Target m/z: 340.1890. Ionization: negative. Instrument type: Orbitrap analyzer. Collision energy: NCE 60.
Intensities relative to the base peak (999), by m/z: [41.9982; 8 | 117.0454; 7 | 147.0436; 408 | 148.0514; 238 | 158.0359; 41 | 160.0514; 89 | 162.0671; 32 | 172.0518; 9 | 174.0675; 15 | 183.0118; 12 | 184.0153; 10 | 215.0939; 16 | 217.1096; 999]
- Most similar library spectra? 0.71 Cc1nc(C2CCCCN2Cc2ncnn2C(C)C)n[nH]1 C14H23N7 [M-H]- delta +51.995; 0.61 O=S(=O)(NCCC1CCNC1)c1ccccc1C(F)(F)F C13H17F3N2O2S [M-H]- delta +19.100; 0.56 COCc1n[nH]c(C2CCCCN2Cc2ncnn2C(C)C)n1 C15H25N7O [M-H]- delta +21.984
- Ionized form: [M-H]-
- Deduce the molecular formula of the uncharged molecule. C17H23N7O
- 2D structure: CC(C)c1n[nH]c(CN2CCN(c3cccc4[nH]c(=O)[nH]c34)CC2)n1
